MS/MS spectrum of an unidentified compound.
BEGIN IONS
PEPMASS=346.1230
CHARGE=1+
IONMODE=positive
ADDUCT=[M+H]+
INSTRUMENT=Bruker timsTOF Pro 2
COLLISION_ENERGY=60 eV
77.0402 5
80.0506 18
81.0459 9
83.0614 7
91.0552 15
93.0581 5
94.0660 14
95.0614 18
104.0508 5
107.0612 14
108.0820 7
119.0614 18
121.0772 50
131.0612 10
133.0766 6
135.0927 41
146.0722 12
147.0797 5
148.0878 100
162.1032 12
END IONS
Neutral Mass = 345.1147
Precursor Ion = C17H20N3O3S+
Formula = C17H19N3O3S
Smiles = Cn1nccc1C1=CCN(S(=O)(=O)c2cccc3c2OCC3)CC1
